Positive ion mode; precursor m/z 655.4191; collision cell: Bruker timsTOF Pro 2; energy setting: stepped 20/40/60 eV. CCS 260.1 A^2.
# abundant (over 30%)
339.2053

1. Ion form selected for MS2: [2M+Na]+
2. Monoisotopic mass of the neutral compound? 316.2151
3. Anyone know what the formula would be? C19H28N2O2
4. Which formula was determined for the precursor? C38H56N4NaO4+
5. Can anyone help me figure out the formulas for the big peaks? 339.2053 C19H28N2NaO2+
